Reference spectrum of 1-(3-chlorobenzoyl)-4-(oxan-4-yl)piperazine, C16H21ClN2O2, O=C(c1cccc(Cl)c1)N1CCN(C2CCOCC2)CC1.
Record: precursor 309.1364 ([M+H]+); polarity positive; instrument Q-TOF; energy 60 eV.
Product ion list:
74.016 4%
75.024 10%
111.000 100%
138.995 39%
Collision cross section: 177.9
